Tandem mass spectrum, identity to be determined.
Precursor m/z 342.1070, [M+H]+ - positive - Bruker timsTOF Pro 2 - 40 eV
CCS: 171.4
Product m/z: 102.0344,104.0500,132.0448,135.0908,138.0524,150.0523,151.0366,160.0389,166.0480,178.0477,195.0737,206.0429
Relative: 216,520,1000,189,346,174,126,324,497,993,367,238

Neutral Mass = 341.0987
Precursor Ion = C15H15F3N3O3+
Fragments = 206.0429 C8H7F3NO2+, 195.0737 C7H10F3N2O+, 178.0477 C7H7F3NO+, 166.0480 C6H7F3NO+, 160.0389 C9H6NO2+, 138.0524 C5H7F3N+, 132.0448 C8H6NO+, 104.0500 C7H6N+
Formula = C15H14F3N3O3
Rdbe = 9
Groups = amide, nitrile, benzene ring, pyrrolidine, trifluoromethyl
Smiles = N#Cc1ccccc1OCC(=O)N1CC(C(N)=O)C(C(F)(F)F)C1
